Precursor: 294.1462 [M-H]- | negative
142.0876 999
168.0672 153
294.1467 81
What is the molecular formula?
C14H21N3O4
Parent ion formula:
C14H20N3O4-
Any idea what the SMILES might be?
CC(C)c1cc(NC(=O)NC2CCC(C(=O)O)CC2)no1
Proper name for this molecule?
4-({[5-(propan-2-yl)-1,2-oxazol-3-yl]carbamoyl}amino)cyclohexane-1-carboxylic acid
Instrument:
Bruker timsTOF Pro 2
Which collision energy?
20 eV
Collision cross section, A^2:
174.7
